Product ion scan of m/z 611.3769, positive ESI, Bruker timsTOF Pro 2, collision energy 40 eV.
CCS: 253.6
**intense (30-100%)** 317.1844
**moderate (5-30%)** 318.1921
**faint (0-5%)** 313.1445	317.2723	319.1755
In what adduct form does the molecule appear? [2M+Na]+
Computed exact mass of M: 294.1943
From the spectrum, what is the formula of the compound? C16H26N2O3
Assigned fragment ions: 317.1844 C16H26N2NaO3+
Total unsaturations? 5
